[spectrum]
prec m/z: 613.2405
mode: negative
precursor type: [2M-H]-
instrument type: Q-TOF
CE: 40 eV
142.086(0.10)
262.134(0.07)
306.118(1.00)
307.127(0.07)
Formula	C16H21NO3S
Name	rac-(2R,4R)-2-methyl-1-(4,5,6,7-tetrahydro-1-benzothiophene-4-carbonyl)piperidine-4-carboxylic acid
Smiles	CC1CC(C(=O)O)CCN1C(=O)C1CCCc2sccc21
